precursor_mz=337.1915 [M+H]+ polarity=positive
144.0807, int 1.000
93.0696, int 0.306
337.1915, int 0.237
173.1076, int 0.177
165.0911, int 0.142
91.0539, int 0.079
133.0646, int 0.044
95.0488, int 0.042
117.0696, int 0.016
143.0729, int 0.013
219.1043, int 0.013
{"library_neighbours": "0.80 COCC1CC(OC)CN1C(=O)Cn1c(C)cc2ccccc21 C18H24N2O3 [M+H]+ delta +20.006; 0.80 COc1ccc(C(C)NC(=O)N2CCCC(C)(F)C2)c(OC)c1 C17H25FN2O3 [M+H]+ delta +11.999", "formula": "C21H24N2O2", "class": "Ibogan-type alkaloids", "np_class": "Alkaloids / Tryptophan alkaloids", "groups": "ester; methoxy; tertiary amine; benzene ring; indole; piperidine", "smiles": "CCC1=CC2CN3CCc4c([nH]c5ccccc45)C(C(=O)OC)(C2)C13", "name": "Catharanthine", "instrument": "Orbitrap ID-X", "collision_energy": "merged NCE 20/30/60"}
